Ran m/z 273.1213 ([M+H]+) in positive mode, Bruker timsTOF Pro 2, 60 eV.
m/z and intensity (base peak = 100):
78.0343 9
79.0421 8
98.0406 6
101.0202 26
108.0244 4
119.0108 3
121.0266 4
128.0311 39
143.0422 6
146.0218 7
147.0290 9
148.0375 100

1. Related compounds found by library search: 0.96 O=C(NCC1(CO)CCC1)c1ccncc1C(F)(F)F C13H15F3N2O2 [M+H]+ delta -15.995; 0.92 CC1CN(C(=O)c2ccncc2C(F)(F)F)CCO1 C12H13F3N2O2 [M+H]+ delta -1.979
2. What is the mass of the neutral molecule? 272.1136
3. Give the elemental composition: C13H15F3N2O
4. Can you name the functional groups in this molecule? amide; pyridine; trifluoromethyl
5. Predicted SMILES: CCC1(CNC(=O)c2ccncc2C(F)(F)F)CC1
